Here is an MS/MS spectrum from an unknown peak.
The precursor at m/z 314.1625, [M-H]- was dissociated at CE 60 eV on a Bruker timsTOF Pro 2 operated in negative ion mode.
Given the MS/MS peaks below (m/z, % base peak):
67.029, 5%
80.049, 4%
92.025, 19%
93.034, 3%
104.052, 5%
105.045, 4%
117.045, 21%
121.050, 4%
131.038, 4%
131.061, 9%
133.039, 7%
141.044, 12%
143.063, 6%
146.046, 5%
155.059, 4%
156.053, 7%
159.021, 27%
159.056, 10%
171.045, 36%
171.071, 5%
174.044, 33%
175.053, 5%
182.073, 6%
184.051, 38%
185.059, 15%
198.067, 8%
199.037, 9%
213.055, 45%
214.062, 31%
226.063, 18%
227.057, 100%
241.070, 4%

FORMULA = C16H21N5O2
GROUPS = amide, tertiary amine, pyridine, piperazine, imidazole
SMILES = CCN1CCN(C(=O)c2cc(C)nc(O)c2)CC1c1ncc[nH]1
